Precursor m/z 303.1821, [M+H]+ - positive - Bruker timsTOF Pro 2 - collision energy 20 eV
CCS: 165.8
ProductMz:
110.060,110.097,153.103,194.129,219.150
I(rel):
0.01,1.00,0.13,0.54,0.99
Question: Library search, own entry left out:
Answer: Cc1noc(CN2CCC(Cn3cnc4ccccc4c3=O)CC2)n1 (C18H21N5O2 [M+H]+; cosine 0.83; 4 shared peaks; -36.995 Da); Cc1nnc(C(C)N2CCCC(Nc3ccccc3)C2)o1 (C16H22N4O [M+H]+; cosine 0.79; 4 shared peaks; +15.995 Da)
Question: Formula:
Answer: C16H22N4O2
Question: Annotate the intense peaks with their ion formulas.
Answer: 219.150 C13H19N2O+; 194.129 C10H16N3O+; 153.103 C8H13N2O+; 110.097 C7H12N+
Question: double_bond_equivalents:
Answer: 8
Question: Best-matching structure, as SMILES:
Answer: Cc1cccc(OC2CCN(C(C)c3nnc(C)o3)CC2)n1
